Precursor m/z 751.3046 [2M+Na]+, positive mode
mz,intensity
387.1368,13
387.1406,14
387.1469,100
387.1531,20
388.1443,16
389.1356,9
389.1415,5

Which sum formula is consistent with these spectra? C17H24N4O3S
MS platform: Bruker timsTOF Pro 2
Which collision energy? 40 eV
CCS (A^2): 254.5
